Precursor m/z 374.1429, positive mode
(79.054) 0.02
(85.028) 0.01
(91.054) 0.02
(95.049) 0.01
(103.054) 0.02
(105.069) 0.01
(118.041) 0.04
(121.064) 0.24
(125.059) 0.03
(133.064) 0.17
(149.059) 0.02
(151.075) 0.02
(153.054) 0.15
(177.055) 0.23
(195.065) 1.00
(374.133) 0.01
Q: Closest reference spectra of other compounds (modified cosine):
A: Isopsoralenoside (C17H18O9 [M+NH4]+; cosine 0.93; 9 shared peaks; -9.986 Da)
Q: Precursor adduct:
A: [M+NH4]+
Q: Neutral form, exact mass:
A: 356.1107
Q: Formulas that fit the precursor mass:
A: C9H20ClF3N4O5 (+4.6 ppm), C16H20O9 (-4.7 ppm), C15H21ClN4O2S (+4.8 ppm); 55 CHNOPSFCl formulas within 5 ppm
Q: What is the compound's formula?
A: C16H20O9
Q: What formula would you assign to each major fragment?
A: 195.065 C10H11O4+; 177.055 C10H9O3+; 153.054 C8H9O3+; 133.064 C9H9O+; 121.064 C8H9O+; 118.041 C8H6O+
Q: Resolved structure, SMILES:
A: COc1ccc(C=CC(=O)O)c(OC2OC(CO)C(O)C(O)C2O)c1
Q: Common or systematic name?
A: 2-beta-D-Glucopyranosyloxy-4-methoxy-cis-cinnamic acid
Q: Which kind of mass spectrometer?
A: Orbitrap ID-X
Q: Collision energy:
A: stepped or merged NCE 15/20/60
